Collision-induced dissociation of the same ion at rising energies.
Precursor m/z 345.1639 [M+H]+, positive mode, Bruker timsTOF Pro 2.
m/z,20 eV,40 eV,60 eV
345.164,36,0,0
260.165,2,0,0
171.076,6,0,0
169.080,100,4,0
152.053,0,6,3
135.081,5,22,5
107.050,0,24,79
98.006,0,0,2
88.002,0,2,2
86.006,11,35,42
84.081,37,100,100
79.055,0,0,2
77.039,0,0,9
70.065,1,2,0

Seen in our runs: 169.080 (C8H13N2S+) tops the low-energy scan, 84.081 (C5H10N+) tops the high-energy scan.
{"fragments": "169.080 C8H13N2S+, 135.081 C9H11O+, 107.050 C7H7O+, 86.006 C3H4NS+, 84.081 C5H10N+", "formula": "C19H24N2O2S", "smiles": "C(C)Oc1ccc(CCC(=O)N2CCCCC2c2nccs2)cc1"}
